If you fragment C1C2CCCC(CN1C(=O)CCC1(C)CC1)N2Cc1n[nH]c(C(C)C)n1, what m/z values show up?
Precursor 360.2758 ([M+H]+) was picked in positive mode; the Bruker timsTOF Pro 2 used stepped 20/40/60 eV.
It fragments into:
83.0855	3	C6H11+
84.0811	3	C5H10N+
97.0761	18
108.0809	7	C7H10N+
110.0967	32	C7H12N+
122.0968	3	C8H12N+
124.0871	4	C6H10N3+
139.1235	63	C8H15N2+
207.1496	4	C12H19N2O+
233.1767	3	C13H21N4+
249.1968	60	C15H25N2O+
360.2765	100	C20H34N5O+
